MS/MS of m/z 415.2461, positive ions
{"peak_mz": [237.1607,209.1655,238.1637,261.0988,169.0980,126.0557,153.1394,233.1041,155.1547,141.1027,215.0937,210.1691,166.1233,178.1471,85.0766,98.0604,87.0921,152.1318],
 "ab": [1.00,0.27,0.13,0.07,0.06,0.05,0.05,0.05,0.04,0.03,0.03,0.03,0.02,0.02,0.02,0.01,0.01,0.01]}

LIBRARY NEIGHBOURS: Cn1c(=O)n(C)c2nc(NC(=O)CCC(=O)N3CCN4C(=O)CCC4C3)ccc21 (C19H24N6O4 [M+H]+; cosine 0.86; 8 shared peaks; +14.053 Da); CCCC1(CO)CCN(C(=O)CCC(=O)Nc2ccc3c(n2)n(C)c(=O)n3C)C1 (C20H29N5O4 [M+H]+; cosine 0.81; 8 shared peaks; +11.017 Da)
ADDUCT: [M+H]+
FORMULA: C21H30N6O3
FRAGMENTS: 261.0988 C12H13N4O3+; 237.1607 C13H21N2O2+; 209.1655 C12H21N2O+; 169.0980 C8H13N2O2+; 126.0557 C6H8NO2+
SMILES: Cn1c(=O)n(C)c2nc(NC(=O)CCC(=O)N3CCN(C4CCCC4)CC3)ccc21
INSTRUMENT: Bruker timsTOF Pro 2
COLLISION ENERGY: 40 eV
CCS: 196.2
